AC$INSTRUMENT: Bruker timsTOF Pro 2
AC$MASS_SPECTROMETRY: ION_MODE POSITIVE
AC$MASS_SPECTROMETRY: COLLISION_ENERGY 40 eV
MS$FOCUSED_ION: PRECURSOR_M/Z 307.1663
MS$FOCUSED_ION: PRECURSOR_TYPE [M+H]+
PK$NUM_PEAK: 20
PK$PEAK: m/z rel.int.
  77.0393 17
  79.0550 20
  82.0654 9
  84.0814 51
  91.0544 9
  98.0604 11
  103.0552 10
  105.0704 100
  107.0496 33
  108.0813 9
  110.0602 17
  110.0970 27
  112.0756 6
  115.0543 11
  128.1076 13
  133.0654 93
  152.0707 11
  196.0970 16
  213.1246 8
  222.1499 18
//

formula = C16H22N2O4
smiles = CC1(C)CN(C(=O)CC(N)=O)CC(COc2ccccc2)O1
